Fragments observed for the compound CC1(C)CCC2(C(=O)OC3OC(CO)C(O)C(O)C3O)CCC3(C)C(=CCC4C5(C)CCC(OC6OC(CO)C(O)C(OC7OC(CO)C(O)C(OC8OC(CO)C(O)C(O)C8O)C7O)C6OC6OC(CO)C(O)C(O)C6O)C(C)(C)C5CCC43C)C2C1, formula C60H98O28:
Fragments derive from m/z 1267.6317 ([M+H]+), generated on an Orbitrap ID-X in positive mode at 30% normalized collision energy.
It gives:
High (> 30 %):
145.0492 [C6H9O4+]	85.0280 [C4H5O2+]	163.0598 [C6H11O5+]	127.0386 [C6H7O3+]
Mid (5–30 %):
97.0280 [C5H5O2+]	91.0385 [C3H7O3+]	325.1137 [C12H21O10+]	69.0331 [C4H5O+]	109.0281
Low (≤ 5 %):
191.1795	203.1784
